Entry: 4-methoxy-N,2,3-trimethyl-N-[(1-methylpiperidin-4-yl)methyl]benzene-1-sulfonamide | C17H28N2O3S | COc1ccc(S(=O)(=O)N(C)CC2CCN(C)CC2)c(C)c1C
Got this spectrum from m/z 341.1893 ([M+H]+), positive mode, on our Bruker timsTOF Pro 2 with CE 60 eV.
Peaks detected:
{69.070, 3% | 70.065, 5% | 77.039, 10% | 79.054, 10% | 82.065, 12% | 83.073, 11% | 84.081, 7% | 91.055, 15% | 98.097, 10% | 103.055, 5% | 105.034, 3% | 105.070, 17% | 110.097, 10% | 112.113, 100% | 115.055, 4% | 120.057, 4%}
Ion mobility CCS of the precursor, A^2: 179.4
